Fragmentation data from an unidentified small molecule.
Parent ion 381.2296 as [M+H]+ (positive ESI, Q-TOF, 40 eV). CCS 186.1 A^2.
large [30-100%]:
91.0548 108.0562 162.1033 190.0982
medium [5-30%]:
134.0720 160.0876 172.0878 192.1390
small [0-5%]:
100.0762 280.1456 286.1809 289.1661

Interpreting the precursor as [M+H]+ gives M = 381.2296 - 1.0073, i.e. 380.2223 Da.
Taking C22H28N4O2 from the 43 candidates at 10 ppm (+2.9 ppm error, RDBE 11).
Identify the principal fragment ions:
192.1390 C12H18NO+, loss of C10H11N3O
190.0982 C10H12N3O+, loss of C12H17NO
172.0878 C10H10N3+, loss of C12H19NO2
162.1033 C9H12N3+, loss of C13H17NO2
160.0876 C9H10N3+, loss of C13H19NO2
134.0720 C7H8N3+, loss of C15H21NO2
108.0562 C5H6N3+, loss of C17H23NO2
100.0762 C5H10NO+, loss of C17H19N3O
91.0548 C7H7+, loss of C15H22N4O2; benzyl/tropylium
Pretty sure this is C1CN(C(=O)C2CCN(c3cnccn3)CC2)CC1COCc1ccccc1 - formula checks out as C22H28N4O2.
